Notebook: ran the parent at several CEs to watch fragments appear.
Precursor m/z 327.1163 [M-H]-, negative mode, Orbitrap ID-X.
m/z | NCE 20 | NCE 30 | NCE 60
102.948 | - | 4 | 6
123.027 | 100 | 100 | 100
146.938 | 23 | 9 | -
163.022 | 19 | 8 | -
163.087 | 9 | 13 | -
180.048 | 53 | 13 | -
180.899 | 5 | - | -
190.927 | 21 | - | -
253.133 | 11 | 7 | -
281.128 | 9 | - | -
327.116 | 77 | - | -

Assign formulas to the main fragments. 180.048 C9H10NOS-; 163.087 C9H11N2O-; 163.022 C9H7OS-; 123.027 C7H7S-. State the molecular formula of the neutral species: C18H20N2O2S. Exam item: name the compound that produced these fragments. N'-(3-methoxy-4-methylbenzylidene)-2-[(2-methylphenyl)sulfanyl]acetohydrazide. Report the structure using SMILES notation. COc1cc(C=NNC(=O)CSc2ccccc2C)ccc1C.
